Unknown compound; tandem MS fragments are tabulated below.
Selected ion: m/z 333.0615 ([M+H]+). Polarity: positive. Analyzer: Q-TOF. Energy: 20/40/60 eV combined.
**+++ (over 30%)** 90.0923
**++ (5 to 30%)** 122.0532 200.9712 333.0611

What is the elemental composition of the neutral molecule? C13H18BrFN2O2. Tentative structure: N(C(=O)NCCc1ccc(F)c(Br)c1)C(CC)CO.
